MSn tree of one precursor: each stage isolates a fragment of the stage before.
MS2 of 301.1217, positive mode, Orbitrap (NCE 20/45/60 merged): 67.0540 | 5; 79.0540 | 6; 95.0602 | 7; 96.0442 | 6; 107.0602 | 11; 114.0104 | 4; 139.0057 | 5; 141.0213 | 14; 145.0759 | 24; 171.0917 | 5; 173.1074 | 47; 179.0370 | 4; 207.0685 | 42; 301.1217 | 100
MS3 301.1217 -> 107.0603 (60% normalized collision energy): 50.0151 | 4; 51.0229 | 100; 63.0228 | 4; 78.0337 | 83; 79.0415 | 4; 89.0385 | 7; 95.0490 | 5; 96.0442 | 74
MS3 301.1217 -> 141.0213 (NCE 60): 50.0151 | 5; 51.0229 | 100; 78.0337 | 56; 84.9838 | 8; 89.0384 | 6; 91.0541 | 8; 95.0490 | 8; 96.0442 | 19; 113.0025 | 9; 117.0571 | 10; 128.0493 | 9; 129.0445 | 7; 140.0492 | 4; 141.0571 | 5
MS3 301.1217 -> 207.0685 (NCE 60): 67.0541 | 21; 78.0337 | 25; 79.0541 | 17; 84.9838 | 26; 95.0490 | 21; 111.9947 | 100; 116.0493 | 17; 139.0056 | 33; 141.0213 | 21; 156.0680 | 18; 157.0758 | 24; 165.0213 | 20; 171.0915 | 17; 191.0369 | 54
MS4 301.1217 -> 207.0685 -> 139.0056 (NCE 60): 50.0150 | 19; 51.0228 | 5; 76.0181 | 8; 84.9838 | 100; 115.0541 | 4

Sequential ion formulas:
C16H18ClN4+ -(C10H11ClN2)-> C6H7N2+
C16H18ClN4+ -(C10H12N2)-> C6H6ClN2+
C16H18ClN4+ -(C5H6N2)-> C11H12ClN2+ -(C5H8)-> C6H4ClN2+
Which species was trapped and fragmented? [M+H]+. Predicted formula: C16H17ClN4. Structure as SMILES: Clc1cnccc1N1CCC2CN(c3ccccn3)CC21.
